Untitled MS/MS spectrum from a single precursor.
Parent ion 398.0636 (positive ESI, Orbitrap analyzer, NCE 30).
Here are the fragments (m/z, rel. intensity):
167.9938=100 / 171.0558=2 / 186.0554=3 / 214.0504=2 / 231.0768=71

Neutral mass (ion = [M+H]+): 398.0636 - 1.0073 = 397.0563 Da.
Mass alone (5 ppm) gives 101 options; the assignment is C19H15N3O3S2, error +2.1 ppm, RDBE 14.
Assigned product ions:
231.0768 C12H11N2O3+, loss of C7H5NS2
186.0554 C11H8NO2+, loss of C8H8N2OS2
167.9938 C7H6NS2+, loss of C12H10N2O3
Each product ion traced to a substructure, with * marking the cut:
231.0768 *Cc1cc(C=C(C#N)C(N)=O)cc(OC)c1O
186.0554 *Cc1cc(C=C(*)C#N)cc(OC)c1O
167.9938 *Sc1nc2ccccc2s1
Which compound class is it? Phenylpropanoids and polyketides > Cinnamic acids and derivatives > Hydroxycinnamic acids and derivatives
Solution: Tyrphostin AG 825 (C19H15N3O3S2), SMILES COc1cc(C=C(C#N)C(N)=O)cc(CSc2nc3ccccc3s2)c1O.
